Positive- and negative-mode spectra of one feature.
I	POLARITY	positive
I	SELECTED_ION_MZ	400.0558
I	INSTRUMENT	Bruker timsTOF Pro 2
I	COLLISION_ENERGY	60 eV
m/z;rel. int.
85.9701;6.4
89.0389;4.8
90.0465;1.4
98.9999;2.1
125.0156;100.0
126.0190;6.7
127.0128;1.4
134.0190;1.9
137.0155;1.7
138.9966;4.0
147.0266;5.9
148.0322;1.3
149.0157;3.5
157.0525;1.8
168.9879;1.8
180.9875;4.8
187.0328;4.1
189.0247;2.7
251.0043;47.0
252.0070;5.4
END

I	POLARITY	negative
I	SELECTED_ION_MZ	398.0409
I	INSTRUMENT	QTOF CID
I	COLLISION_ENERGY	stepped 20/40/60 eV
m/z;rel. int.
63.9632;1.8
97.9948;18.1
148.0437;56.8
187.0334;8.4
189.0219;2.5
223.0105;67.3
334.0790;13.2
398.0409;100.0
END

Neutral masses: 399.0485 from 400.0558 as [M+H]+, 399.0482 from 398.0409 as [M-H]-.
Molecular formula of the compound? C16H18ClN3O3S2. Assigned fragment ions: from the [M-H]- precursor, 334.0790 C16H17ClN3OS-; 223.0105 C10H8ClN2S-; 187.0334 C10H7N2S-; 148.0437 C5H10NO2S-; 97.9948 C3H2N2S-. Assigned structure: CC1CN(C(=O)Nc2ncc(Cc3ccccc3Cl)s2)CCS1(=O)=O.
